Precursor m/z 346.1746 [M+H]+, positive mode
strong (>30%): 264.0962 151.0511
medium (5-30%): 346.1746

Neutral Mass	345.1664
Candidate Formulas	C16H22F3N3O2 (+2.6 ppm), C11H23N9O2S (-6.4 ppm), C19H19N7 (-8.3 ppm), C21H22F3N (-9.0 ppm), C16H28NO5P (-9.2 ppm); 47 CHNOPSFCl formulas within 10 ppm
Formula	C16H22F3N3O2
Name	N-cyclohexyl-N-(3,3,3-trifluoropropyl)-5H,6H,7H-pyrazolo[3,2-b][1,3]oxazine-2-carboxamide
Smiles	O=C(c1cc2n(n1)CCCO2)N(CCC(F)(F)F)C1CCCCC1
Instrument	Bruker timsTOF Pro 2
Collision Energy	20 eV
Ccs	177.3
